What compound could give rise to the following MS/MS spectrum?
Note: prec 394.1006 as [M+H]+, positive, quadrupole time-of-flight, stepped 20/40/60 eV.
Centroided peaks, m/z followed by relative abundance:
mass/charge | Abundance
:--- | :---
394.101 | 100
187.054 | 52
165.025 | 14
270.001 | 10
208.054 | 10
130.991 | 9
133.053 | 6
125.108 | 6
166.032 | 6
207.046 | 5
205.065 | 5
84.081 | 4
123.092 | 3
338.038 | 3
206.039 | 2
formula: C16H19N5O3S2
smiles: COc1cccc(-c2nsc(NS(=O)(=O)c3cn(CC(C)C)cn3)n2)c1
name: N-[3-(3-methoxyphenyl)-1,2,4-thiadiazol-5-yl]-1-(2-methylpropyl)-1H-imidazole-4-sulfonamide
